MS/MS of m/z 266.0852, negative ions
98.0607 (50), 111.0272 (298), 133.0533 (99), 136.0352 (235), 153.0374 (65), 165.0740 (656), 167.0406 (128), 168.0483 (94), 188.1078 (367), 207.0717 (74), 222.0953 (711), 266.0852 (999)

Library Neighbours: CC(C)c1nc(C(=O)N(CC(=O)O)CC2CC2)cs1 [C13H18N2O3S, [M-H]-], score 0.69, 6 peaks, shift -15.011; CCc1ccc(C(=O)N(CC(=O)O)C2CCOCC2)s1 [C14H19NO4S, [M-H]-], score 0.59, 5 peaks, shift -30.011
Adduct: [M-H]-
Neutral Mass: 267.0929
Formula: C13H17NO3S
Neutral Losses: CO2 (carbon dioxide) to 222.0953
Smiles: Cc1cc(C(=O)N(CC(=O)O)CC2CC2)c(C)s1
Instrument: Orbitrap ID-X, MSn scans merged into one pseudo-MS2
Collision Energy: stepped or merged NCE 20/30/40/60
